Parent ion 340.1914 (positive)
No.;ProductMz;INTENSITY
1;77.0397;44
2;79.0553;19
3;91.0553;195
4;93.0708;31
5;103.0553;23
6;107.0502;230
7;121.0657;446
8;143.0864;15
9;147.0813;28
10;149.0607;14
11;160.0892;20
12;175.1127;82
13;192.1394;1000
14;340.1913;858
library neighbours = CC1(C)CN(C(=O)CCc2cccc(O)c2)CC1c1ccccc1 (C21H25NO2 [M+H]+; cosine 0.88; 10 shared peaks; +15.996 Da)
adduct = [M+H]+
formula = C21H25NO3
diagnostic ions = 91.0553 = benzyl/tropylium; 77.0397 = phenyl
smiles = COc1ccccc1CC1CCCN1C(=O)CCc1ccccc1O
instrument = Bruker timsTOF Pro 2
collision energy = 20/40/60 eV combined
ccs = 177.4
